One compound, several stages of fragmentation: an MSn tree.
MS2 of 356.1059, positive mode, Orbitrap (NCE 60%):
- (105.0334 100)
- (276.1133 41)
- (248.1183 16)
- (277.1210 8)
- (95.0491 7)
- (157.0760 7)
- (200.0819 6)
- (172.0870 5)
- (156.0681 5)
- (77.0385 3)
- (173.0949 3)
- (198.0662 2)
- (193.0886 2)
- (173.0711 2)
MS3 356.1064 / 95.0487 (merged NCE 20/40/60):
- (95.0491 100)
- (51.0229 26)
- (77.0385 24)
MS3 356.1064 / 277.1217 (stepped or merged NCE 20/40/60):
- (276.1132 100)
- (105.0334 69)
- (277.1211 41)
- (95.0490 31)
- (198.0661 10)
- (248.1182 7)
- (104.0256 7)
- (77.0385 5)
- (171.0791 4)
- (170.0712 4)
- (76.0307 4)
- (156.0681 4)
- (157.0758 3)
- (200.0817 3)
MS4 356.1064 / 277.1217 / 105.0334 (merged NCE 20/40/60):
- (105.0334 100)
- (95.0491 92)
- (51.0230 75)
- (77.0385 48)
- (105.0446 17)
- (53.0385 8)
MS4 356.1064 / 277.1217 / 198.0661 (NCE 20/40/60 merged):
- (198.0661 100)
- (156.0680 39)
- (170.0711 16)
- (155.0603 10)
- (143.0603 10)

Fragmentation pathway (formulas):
C18H18N3O3S+, minus CH3O2S gives C17H15N3O+, minus C10H10N3 gives C7H5O+
C18H18N3O3S+, minus CH3O2S gives C17H15N3O+, minus C6H7 gives C11H8N3O+
Adduct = [M+H]+
Formula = C18H17N3O3S
Smiles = c1(C(=O)Nc2cccc(-c3nccn3C)c2)ccc(S(C)(=O)=O)cc1
